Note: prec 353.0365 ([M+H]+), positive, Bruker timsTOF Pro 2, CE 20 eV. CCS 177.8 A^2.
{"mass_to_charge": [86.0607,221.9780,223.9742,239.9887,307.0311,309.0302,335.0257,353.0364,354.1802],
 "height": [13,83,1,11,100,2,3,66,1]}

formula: C15H13ClN2O4S
precursor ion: C15H14ClN2O4S+
smiles: O=C(O)C1COCCN1C(=O)c1csc(-c2ccc(Cl)cc2)n1
